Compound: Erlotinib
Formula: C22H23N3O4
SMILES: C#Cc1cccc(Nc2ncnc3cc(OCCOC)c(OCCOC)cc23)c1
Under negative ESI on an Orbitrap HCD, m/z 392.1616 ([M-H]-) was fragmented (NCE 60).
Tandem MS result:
FAINT (≤ 5 %): 228.0561 [C15H6N3-] 273.0535 288.0771 [C17H10N3O2-]. MODERATE (5–30 %): 218.0717 245.0587 258.0662 [C16H8N3O-] 259.0743 260.0822 [C16H10N3O-] 276.0768 [C16H10N3O2-] 302.0923 [C18H12N3O2-]. INTENSE (> 30 %): 246.0664 [C15H8N3O-] 274.0614 [C16H8N3O2-].
